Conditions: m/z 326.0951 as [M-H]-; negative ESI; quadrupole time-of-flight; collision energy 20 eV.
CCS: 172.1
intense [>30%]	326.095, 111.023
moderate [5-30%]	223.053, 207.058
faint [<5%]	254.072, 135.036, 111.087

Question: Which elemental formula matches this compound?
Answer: C17H14FN3O3
Question: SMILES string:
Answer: c1cccc(-c2nonc2NC(=O)C(C)Oc2ccc(F)cc2)c1
